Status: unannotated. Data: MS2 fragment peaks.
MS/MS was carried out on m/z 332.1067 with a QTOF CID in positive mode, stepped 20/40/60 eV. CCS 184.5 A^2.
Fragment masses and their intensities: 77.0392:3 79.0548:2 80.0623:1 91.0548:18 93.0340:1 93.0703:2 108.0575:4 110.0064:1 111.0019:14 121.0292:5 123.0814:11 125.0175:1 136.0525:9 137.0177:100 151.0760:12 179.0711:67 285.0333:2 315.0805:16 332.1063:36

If [M+H]+ is correct, the neutral compound is 332.1067 - 1.0073 = 331.0994 Da.
formula_candidates=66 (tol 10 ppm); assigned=C16H17N3O3S; error=+1.1 ppm; rdbe=10
Fragment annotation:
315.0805 C16H15N2O3S+, loss of ammonia (H3N)
179.0711 C10H11O3+, loss of C6H7N3S
151.0760 C9H11O2+, loss of C7H7N3OS
137.0177 C6H5N2S+, loss of C10H13NO3
123.0814 C8H11O+, loss of C8H7N3O2S
91.0548 C7H7+, loss of C9H11N3O3S
77.0392 C6H5+, loss of C10H13N3O3S; phenyl
Substructure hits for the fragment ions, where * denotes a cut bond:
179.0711 *C(=O)c1cc(OC)c(C)c(OC)c1
151.0760 *c1cc(OC)c(C)c(OC)c1
137.0177 *Cc1cn2ccsc2n1
Compound: N-({imidazo[2,1-b][1,3]thiazol-6-yl}methyl)-3,5-dimethoxy-4-methylbenzamide. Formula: C16H17N3O3S. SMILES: c1c(C(=O)NCc2cn3ccsc3n2)cc(OC)c(C)c1OC.
